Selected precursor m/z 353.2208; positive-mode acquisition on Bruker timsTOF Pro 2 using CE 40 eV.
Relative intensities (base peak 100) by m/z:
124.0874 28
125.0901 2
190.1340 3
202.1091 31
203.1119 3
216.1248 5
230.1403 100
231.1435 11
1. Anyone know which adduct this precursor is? [M+H]+
2. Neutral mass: 352.2124
3. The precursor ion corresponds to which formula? C18H25N8+
4. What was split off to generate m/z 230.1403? C6H9N3
5. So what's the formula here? C18H24N8
6. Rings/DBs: 11
7. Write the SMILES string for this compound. n1nc(C2CCCCN2c2nc(C)nc3c2cnn3C)n2c1CCCC2
